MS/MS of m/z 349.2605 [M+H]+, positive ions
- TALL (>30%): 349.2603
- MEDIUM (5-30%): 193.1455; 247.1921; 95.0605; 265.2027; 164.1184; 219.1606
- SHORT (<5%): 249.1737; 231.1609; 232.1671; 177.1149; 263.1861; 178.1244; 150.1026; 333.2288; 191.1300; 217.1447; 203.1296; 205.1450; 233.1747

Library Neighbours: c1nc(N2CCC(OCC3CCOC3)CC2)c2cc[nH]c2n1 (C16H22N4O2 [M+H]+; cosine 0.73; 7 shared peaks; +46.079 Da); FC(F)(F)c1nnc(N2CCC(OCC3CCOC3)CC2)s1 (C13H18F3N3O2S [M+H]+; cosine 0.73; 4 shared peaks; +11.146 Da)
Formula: C19H32N4O2
Fragments: 265.2027 C14H25N4O+; 247.1921 C14H23N4+; 193.1455 C10H17N4+
Name: N,N-dimethyl-4-[4-(oxan-4-yloxy)piperidin-1-yl]-6-(propan-2-yl)pyrimidin-2-amine
Smiles: CC(C)c1cc(N2CCC(OC3CCOCC3)CC2)nc(N(C)C)n1
Instrument: Bruker timsTOF Pro 2
Collision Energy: stepped 20/40/60 eV
Ccs: 196.7
